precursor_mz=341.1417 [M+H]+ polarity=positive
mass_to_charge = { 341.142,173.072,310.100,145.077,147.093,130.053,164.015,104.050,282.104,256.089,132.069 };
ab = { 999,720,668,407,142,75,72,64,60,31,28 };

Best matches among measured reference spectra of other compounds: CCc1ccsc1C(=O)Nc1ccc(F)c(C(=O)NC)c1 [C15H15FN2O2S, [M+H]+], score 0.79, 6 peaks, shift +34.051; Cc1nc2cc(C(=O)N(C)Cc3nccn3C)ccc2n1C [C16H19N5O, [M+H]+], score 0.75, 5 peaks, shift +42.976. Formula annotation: C18H17FN4O2. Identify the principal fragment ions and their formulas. 310.100 C17H13FN3O2+, 282.104 C16H13FN3O+, 164.015 C8H3FNO2+. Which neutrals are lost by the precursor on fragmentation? CH5N (methylamine) to 310.100. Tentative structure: CNC(=O)c1cc(NC(=O)c2ccc3c(c2)nc(C)n3C)ccc1F. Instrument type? Bruker timsTOF Pro 2. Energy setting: stepped 20/40/60 eV. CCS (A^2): 178.0.
